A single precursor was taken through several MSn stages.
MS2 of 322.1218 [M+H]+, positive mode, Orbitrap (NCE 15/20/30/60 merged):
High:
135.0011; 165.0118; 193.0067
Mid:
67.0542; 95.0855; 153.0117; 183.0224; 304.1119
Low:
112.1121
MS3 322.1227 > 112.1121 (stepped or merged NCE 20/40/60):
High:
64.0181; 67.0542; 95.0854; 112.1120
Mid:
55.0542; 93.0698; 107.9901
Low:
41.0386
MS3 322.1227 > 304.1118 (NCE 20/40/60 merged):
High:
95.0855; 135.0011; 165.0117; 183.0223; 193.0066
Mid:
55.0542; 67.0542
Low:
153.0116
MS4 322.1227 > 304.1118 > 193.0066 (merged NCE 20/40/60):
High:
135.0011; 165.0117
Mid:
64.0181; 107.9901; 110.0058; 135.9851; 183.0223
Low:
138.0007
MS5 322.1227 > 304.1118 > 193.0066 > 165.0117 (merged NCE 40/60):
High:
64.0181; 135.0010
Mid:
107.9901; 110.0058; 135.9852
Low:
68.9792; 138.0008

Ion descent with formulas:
C15H20N3O3S+ -(C8H6N2O3S)-> C7H14N+
C15H20N3O3S+ -(H2O)-> C15H18N3O2S+ -(C7H13N)-> C8H5N2O2S+ -(CO)-> C7H5N2OS+
{"formula": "C15H19N3O3S", "smiles": "n1(CC(=O)NCC2(O)CCCCC2)cnc2sccc2c1=O"}
